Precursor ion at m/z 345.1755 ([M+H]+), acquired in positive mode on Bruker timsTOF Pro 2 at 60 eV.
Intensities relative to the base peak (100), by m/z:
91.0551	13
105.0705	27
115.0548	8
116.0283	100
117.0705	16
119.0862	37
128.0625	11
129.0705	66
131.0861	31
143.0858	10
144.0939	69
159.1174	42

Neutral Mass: 344.1671
Formula: C18H24N4OS
Precursor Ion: C18H25N4OS+
Rdbe: 9
Smiles: Cc1cc(C)cc(C2CCCN2C(=O)CCSc2nnc(C)[nH]2)c1
